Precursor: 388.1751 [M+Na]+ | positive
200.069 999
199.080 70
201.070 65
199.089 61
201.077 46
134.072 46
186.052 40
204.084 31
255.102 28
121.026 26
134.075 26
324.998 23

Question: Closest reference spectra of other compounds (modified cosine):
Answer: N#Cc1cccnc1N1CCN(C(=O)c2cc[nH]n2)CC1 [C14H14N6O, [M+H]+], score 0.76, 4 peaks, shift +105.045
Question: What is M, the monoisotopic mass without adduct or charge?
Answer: 365.1852
Question: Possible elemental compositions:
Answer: C20H23N5O2 (+1.9 ppm), C12H27N7O4S (+3.7 ppm), C17H29F2NO3S (+6.2 ppm), C18H22F3N5 (+8.6 ppm); 41 CHNOPSFCl formulas within 10 ppm
Question: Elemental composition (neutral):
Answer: C20H23N5O2
Question: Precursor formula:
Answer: C20H23N5NaO2+
Question: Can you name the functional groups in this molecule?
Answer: amide; methoxy; benzene ring
Question: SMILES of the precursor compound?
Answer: COc1ccc(CCNC(=O)Cn2nnc(Cc3ccc(C)cc3)n2)cc1
Question: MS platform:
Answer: Bruker timsTOF Pro 2
Question: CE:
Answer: 40 eV
Question: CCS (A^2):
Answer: 179.2
